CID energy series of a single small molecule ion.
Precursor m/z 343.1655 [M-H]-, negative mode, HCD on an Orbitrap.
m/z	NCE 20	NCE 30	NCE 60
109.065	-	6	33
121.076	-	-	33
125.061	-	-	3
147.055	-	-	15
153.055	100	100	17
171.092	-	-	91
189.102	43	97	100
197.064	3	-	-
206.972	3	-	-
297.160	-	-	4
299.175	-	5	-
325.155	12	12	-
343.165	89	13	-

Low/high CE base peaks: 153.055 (C8H9O3-) / 189.102 (C11H13N2O-).
Q: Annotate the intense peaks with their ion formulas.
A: 325.155 C19H21N2O3-, 189.102 C11H13N2O-, 171.092 C11H11N2-, 153.055 C8H9O3-, 147.055 C8H7N2O-, 121.076 C7H9N2-, 109.065 C7H9O-
Q: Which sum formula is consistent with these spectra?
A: C19H24N2O4
Q: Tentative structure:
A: Cc1c(NC(=O)C2CC2)cccc1NC(=O)C1CCCCC1C(=O)O
